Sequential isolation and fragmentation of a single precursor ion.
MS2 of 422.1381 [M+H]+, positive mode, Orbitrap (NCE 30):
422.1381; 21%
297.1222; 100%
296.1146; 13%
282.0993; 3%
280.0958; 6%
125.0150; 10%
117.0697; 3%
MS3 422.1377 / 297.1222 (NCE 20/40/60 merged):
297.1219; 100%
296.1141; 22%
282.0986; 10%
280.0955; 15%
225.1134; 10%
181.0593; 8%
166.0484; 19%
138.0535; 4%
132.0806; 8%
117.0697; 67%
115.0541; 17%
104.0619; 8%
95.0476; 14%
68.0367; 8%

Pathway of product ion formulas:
C22H21ClN5O2+, minus C7H6Cl gives C15H15N5O2+
1. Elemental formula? C22H20ClN5O2
2. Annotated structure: Cn1c(=O)[nH]c(=O)c2c1nc(N1CCc3ccccc3C1)n2Cc1ccccc1Cl
